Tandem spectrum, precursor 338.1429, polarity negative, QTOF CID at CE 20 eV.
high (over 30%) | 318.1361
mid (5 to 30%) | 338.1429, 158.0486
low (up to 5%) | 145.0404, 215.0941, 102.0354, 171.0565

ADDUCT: [M-H]-
NEUTRAL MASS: 339.1495
FORMULA: C18H18FN5O
GROUPS: amide, tertiary amine, nitrile, benzene ring, pyrrolidine, pyrimidine
SMILES: N#Cc1cccc(C(=O)NCC2CC(F)CN2Cc2cncnc2)c1
